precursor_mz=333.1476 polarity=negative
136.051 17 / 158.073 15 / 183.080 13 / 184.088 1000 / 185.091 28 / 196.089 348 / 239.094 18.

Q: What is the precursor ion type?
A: [M+Cl]-
Q: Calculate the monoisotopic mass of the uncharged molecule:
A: 298.1794
Q: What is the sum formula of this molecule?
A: C17H22N4O
Q: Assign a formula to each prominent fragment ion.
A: 196.089 C12H10N3-; 184.088 C11H10N3-
Q: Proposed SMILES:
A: C(CC)(C(N)=O)N1CCN(c2ccnc3ccccc23)CC1
Q: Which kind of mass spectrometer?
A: Bruker timsTOF Pro 2
Q: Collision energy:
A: 40 eV
Q: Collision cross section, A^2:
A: 181.4
